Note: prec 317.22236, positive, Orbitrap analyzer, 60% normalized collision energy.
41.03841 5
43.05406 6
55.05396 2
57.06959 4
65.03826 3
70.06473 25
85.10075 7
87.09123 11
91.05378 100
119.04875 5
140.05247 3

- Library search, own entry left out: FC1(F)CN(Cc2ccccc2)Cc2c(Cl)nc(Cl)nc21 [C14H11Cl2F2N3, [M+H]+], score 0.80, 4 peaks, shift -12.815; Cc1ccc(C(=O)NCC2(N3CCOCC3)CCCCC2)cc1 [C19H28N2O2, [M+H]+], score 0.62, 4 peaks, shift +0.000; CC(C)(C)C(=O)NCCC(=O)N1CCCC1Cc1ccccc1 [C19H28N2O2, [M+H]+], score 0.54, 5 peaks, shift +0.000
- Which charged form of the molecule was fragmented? [M+H]+
- State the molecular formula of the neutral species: C19H28N2O2
- Which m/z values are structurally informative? 70.06473 = pyrrolinium (proline/pyrrolidine immonium), 57.06959 = butyl cation
- Translate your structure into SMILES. CC(C)CC(C)C(=O)NC1CCN(C(=O)C2C=CC=CC=C2)C1
